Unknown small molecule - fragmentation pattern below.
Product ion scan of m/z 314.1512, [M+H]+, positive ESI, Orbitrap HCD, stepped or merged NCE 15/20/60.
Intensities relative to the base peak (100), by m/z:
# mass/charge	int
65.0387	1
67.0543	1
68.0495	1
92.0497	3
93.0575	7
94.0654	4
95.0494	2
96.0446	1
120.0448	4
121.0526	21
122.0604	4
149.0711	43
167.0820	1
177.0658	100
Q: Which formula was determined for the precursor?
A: C17H20N3O3+
Q: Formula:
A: C17H19N3O3
Q: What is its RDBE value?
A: 10
Q: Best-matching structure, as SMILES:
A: CCOc1ccccc1NC(=O)Cn1nc(C2CC2)ccc1=O
